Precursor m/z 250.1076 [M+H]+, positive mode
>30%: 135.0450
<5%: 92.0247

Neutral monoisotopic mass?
249.1001
Possible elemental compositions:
C13H15NO4 (+0.9 ppm), C7H16N5O3P (+5.0 ppm), C8H15F4NO3 (+6.1 ppm), C14H16FNS (+6.3 ppm), C11H20FNS2 (-7.2 ppm); 10 CHNOPSFCl formulas within 10 ppm
Formula:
C13H15NO4
Annotated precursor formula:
C13H16NO4+
Label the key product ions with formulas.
135.0450 C8H7O2+
Top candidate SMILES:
COc1ccc(C(=O)N2CCCC2C(=O)O)cc1
Instrument:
Bruker timsTOF Pro 2
Which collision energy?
20 eV
Collision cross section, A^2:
152.8
